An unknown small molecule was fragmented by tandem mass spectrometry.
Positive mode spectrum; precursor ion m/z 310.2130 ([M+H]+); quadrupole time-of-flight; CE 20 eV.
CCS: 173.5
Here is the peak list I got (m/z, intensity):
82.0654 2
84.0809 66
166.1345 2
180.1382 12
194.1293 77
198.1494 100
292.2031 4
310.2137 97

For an [M+H]+ ion, the uncharged species has mass 310.2130 - 1.0073 = 309.2057 Da.
Accurate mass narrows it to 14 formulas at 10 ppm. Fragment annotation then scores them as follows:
C9H27N9OS -0.7 ppm, 65%
C16H27N3O3 +1.6 ppm, 100%
C10H28N7O2P +4.9 ppm, 70%
Assigned: C16H27N3O3; ppm error +1.6; rings + double bonds 5.
Fragment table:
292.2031 C16H26N3O2+, loss of water (H2O)
198.1494 C11H20NO2+, loss of C5H8N2O
194.1293 C10H16N3O+, loss of C6H12O2
180.1382 C11H18NO+, loss of C5H10N2O2
84.0809 C5H10N+, loss of C11H18N2O3
Proposed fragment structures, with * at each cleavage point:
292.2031 *C1(C)CCOCC1C1CCCN1Cc1nc(CCC)no1
198.1494 *CN1CCCC1C1COCCC1(C)O
194.1293 *C1CCCN1Cc1nc(CCC)no1
180.1382 *CN1CCCC1C1COCCC1(*)C
Identified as CCCc1noc(CN2CCCC2C2COCCC2(C)O)n1 (molecular formula C16H27N3O3).
